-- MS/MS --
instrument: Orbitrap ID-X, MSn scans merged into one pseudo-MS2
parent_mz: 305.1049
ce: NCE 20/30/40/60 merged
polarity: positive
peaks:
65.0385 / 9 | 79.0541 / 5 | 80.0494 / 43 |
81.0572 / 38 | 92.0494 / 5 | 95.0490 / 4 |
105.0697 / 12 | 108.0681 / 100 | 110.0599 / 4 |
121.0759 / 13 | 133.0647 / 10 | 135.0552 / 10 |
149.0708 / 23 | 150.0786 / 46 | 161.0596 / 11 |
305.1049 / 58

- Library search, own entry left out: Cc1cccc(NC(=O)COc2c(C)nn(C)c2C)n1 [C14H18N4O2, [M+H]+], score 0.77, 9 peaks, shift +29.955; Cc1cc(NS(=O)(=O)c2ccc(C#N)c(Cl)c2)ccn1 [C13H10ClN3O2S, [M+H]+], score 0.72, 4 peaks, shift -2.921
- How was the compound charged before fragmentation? [M+H]+
- Which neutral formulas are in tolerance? C16H17ClN2O2 (-0.8 ppm), C8H21ClN4O4S (+1.4 ppm), C12H15F3N4S (+2.2 ppm), C13H18ClFN2O3 (-4.5 ppm), C8H14FN8O2P (+4.9 ppm); 24 CHNOPSFCl formulas within 5 ppm
- Proposed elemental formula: C16H17ClN2O2
- Annotation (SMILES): Cc1cc(C)c(OCC(=O)Nc2cccc(C)n2)c(Cl)c1
